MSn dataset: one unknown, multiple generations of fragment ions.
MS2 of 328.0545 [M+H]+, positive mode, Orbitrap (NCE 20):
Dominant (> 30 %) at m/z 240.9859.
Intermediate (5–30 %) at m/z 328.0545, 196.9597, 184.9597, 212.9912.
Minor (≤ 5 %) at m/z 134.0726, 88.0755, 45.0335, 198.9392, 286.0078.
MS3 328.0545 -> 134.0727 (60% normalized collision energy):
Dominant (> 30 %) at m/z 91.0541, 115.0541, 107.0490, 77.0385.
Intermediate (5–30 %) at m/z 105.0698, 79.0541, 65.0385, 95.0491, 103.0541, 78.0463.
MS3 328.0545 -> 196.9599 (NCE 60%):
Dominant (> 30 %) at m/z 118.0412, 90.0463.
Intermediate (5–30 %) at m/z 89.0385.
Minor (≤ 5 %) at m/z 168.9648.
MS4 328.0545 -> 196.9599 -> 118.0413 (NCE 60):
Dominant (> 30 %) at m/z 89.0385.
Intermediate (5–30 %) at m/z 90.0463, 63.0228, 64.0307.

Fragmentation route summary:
C14H19BrNO3+ -(C5H9BrNO2)-> C9H10O+
C14H19BrNO3+ -(C6H13NO2)-> C8H6BrO+
- Composition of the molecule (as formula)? C14H18BrNO3
- Annotation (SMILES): c1(Br)ccc(OCCC)c(C(=O)N2CCOCC2)c1
- So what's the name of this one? (5-bromo-2-propoxyphenyl)(morpholin-4-yl)methanone
